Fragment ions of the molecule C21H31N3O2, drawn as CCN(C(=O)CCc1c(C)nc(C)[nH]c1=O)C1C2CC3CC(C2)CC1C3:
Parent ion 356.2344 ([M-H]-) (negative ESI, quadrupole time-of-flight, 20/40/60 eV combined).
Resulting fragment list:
[135.0582, 5]
[136.0623, 5]
[141.0451, 2]
[149.0723, 24]
[162.0427, 7]
[177.0665, 52]
[273.1367, 3]
[356.2330, 100]
